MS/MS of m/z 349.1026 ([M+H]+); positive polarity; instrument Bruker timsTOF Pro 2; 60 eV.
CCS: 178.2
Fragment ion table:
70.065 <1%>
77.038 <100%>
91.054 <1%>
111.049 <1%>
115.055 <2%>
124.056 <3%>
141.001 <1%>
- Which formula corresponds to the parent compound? C17H17FN2O3S
- Which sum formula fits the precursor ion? C17H18FN2O3S+
- Major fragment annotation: 124.056 C7H7FN+, 77.038 C6H5+
- Fingerprint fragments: 77.038 = phenyl
- What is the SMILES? C=CCN(CC(=O)Nc1cccc(F)c1)S(=O)(=O)c1ccccc1
